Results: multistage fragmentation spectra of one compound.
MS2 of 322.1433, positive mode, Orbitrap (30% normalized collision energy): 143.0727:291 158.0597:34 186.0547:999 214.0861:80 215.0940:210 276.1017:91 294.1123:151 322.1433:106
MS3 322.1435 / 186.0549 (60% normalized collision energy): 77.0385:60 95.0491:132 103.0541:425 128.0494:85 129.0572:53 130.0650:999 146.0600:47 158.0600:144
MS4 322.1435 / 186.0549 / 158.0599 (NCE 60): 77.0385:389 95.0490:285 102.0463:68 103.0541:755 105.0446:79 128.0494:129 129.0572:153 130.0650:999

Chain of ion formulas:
C20H20NO3+, minus C9H12O gives C11H8NO2+, minus CO gives C10H8NO+
Selected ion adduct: [M+H]+. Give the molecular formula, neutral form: C20H19NO3. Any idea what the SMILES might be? CCOC(=O)c1cc2ccccc2nc1COc1ccccc1C.
